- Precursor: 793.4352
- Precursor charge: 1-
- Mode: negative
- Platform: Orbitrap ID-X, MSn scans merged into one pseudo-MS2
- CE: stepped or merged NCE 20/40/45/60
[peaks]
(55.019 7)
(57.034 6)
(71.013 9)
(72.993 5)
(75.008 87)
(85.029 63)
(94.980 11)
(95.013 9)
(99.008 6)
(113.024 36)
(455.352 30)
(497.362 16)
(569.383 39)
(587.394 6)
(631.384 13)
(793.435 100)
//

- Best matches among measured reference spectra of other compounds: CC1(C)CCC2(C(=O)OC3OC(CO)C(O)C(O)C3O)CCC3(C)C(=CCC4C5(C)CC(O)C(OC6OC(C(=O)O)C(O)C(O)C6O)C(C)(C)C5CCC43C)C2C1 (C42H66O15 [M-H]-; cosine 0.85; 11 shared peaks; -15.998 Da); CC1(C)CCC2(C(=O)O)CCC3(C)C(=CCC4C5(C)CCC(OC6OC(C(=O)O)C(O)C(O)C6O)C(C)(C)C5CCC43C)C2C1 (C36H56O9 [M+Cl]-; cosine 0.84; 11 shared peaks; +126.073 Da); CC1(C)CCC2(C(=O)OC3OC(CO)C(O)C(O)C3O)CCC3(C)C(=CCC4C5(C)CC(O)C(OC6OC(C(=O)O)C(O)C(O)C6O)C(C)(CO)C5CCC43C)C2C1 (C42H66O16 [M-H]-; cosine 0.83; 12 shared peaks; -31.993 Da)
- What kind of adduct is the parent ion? [M-H]-
- Chemical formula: C42H66O14
- Deduce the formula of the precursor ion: C42H65O14-
- Key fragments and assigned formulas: 569.383 C35H53O6-; 85.029 C4H5O2-; 75.008 C2H3O3-
- Chemical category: Prenol lipids / Terpene glycosides
- Present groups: carboxylic acid; ester; alcohol; glycoside
- What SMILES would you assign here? CC1(C)CCC2(C(=O)OC3OC(CO)C(O)C(O)C3O)CCC3(C)C(=CCC4C5(C)CCC(OC6OC(C(=O)O)C(O)C(O)C6O)C(C)(C)C5CCC43C)C2C1
- Name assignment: Wedelin
